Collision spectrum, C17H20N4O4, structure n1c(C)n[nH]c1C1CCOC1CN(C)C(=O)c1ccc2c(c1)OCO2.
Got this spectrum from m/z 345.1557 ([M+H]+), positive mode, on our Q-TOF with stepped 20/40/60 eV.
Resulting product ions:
HIGH (>30%)	149.024 [C8H5O3+] 345.156 [C17H21N4O4+]
MID (5-30%)	121.029 [C7H5O2+] 166.098 [C8H12N3O+]
LOW (<5%)	136.087 [C7H10N3+] 65.039 [C5H5+]
CCS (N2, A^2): 183.1
